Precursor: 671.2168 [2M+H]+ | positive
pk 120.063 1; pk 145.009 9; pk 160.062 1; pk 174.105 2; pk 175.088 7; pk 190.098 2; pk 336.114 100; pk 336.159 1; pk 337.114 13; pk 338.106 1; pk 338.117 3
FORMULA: C14H17N5O3S
SMILES: CN1C(=O)CC(NS(=O)(=O)c2cnn(C)c2)C1c1cccnc1
INSTRUMENT: Bruker timsTOF Pro 2
COLLISION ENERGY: stepped 20/40/60 eV
CCS: 253.1
